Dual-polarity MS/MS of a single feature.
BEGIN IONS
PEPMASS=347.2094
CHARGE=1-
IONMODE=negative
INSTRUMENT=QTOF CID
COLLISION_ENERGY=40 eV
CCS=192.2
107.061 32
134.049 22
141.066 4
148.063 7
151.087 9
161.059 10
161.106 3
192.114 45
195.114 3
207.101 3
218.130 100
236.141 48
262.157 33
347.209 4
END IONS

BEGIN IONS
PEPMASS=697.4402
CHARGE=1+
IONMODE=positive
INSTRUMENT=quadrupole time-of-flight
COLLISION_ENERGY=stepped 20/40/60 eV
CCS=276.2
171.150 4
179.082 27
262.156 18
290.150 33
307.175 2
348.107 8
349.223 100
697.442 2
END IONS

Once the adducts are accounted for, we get 348.2167 from 347.2094 as [M-H]-; 348.2165 from 697.4402 as [2M+H]+.
formula	C18H28N4O3
fragments	from the [M-H]- precursor, 262.157 C14H20N3O2-, 236.141 C12H18N3O2-, 218.130 C12H16N3O-, 192.114 C10H14N3O-, 107.061 C6H7N2-
smiles	CC1Cc2c(C(=O)N3CC(=O)N(C(C)C)C(C)(C)C3)n[nH]c2C(C)O1
